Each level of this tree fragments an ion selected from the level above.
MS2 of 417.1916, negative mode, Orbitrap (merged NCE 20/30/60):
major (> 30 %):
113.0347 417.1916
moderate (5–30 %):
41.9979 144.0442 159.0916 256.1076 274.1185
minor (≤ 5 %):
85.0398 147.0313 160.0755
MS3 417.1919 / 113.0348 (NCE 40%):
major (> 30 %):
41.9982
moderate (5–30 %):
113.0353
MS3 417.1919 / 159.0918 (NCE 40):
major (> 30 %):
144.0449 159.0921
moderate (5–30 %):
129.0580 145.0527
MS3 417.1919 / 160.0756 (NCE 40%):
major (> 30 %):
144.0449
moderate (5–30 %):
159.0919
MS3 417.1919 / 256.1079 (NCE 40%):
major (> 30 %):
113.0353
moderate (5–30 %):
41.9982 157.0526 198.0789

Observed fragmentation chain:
C24H25N4O3-, minus C20H20N2O gives C4H5N2O2-
C24H25N4O3-, minus C14H14N2O3 gives C10H11N2-
C24H25N4O3-, minus C10H11NO gives C14H14N3O2-
1. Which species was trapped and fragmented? [M-H]-
2. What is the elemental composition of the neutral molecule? C24H26N4O3
3. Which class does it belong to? Carboxylic acids and derivatives
4. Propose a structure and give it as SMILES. COc1ccc2c(c1)cc(C(=O)NC(C)C(=O)NCCc1c[nH]c3ccccc13)n2C
